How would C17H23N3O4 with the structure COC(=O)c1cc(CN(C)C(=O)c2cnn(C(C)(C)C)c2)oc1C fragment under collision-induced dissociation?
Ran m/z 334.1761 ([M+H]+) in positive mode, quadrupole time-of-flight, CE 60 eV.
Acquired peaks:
strong (>30%): 95.024 [C4H3N2O+] 121.029 [C7H5O2+]
medium (5-30%): 65.039 [C5H5+] 79.018 [C5H3O+] 93.034 [C6H5O+]
weak (<5%): 126.067 [C5H8N3O+] 153.055 [C8H9O3+]
